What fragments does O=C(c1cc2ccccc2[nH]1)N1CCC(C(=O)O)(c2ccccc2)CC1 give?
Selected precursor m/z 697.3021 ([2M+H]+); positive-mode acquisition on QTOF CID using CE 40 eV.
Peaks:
over 30%: 349.156 [C21H21N2O3+]. 5 to 30%: 303.149 [C20H19N2O+] 232.098 [C13H14NO3+] 206.119 [C12H16NO2+] 206.110 188.106 [C12H14NO+] 160.112 [C11H14N+] 144.044 [C9H6NO+].
Collision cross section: 259.7
